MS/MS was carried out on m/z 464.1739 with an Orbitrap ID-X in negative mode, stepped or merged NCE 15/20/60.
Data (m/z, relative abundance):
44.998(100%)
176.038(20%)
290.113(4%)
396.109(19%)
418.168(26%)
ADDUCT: [M+HCOO]-
CANDIDATE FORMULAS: C23H22FN5O2 (-0.1 ppm), C12H31Cl2N9OS (+1.8 ppm), C18H25F4N5S (-2.3 ppm); 64 CHNOPSFCl formulas within 5 ppm
FORMULA: C23H22FN5O2
FRAGMENTS: 418.168 C23H21FN5O2-
SMILES: c1cc(F)ccc1-n1cc(OCc2ccccc2)c(C(=O)NCCCn2ccnc2)n1
